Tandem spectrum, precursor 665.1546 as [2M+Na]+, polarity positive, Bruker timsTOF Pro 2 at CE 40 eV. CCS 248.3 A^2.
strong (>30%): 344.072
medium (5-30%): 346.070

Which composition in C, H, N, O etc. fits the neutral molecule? C16H16FNO3S. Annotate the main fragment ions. 344.072 C16H16FNNaO3S+. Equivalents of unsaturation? 9.
